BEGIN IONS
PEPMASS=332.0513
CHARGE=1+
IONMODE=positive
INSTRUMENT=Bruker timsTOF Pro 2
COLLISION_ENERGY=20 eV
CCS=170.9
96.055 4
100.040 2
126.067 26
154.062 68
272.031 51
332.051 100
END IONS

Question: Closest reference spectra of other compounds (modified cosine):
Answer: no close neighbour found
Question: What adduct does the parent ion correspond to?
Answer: [M+H]+
Question: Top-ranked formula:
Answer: C12H11F2N3O4S
Question: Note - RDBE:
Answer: 8
Question: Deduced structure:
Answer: COC(=O)Cn1cc(NS(=O)(=O)c2ccc(F)cc2F)cn1
Question: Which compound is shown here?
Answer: methyl 2-[4-(2,4-difluorobenzenesulfonamido)-1H-pyrazol-1-yl]acetate
